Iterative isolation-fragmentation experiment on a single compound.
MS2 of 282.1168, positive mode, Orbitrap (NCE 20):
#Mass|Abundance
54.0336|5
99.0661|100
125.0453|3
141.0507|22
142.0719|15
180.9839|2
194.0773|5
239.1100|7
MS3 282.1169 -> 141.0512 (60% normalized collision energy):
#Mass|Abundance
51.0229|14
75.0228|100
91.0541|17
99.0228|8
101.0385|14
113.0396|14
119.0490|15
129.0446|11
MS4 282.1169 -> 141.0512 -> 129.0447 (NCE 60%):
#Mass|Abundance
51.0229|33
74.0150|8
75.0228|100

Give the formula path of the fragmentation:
C12H14F2N5O+ -(C4H7N5O)-> C8H7F2+
{"adduct": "[M+H]+", "formula": "C12H13F2N5O", "name": "({1-[1-(3,4-difluorophenyl)ethyl]-1H-1,2,3-triazol-4-yl}methyl)urea", "smiles": "CC(c1ccc(F)c(F)c1)n1cc(CNC(N)=O)nn1"}
